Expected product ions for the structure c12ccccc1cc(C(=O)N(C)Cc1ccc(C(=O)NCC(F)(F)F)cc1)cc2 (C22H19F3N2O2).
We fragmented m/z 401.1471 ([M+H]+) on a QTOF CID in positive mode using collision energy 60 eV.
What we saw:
mzs = [89.0389,90.0470,107.0499,117.0579,118.0422,118.0654,119.0736,127.0550,153.0577,155.0510,168.0627,168.0810,188.0689,216.0634]
intensities = [4,15,9,5,18,4,15,17,4,6,16,3,100,9]
ann = ["C7H5+","","","C8H7N+","","C8H8N+","","","C11H7N+","","","C12H10N+","C9H9F3N+","C10H9F3NO+"]
Ion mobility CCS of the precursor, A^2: 199.5
